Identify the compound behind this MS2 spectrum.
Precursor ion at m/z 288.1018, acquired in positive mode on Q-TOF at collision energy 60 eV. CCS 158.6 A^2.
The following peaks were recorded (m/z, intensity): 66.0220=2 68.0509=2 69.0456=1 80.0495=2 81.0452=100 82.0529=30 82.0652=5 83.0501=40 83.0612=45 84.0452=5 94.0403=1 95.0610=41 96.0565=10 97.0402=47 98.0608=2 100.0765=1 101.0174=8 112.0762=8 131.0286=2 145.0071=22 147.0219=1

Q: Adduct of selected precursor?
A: [M+H]+
Q: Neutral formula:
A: C11H17N3O4S
Q: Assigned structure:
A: Cn1nccc1S(=O)(=O)N1CCOCC12CCOC2
